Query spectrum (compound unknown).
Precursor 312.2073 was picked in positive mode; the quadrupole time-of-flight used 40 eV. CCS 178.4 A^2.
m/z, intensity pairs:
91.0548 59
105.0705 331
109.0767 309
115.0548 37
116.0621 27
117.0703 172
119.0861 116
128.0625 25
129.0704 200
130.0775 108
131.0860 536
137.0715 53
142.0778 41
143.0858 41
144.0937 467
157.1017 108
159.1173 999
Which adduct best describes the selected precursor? [M+H]+
Give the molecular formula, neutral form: C19H25N3O
Structure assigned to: 2-(1-methyl-1H-pyrazol-4-yl)-1-(3,3,7-trimethyl-1,2,3,4-tetrahydroisoquinolin-2-yl)propan-1-one
Any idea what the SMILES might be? Cc1ccc2c(c1)CN(C(=O)C(C)c1cnn(C)c1)C(C)(C)C2
